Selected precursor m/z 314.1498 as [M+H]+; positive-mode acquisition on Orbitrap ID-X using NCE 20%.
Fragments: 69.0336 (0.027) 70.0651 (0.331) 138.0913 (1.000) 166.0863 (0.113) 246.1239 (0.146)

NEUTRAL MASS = 313.1426
PRECURSOR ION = C17H20N3O3+
DIAGNOSTIC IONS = 70.0651 = pyrrolinium (proline/pyrrolidine immonium)
FORMULA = C17H19N3O3
GROUPS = amide; methoxy; benzene ring; pyrrolidine
SMILES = COc1ccc(-c2noc(C3CCCN3C(=O)C3CC3)n2)cc1
NAME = 5-(1-CYCLOPROPANECARBONYLPYRROLIDIN-2-YL)-3-(4-METHOXYPHENYL)-1,2,4-OXADIAZOLE
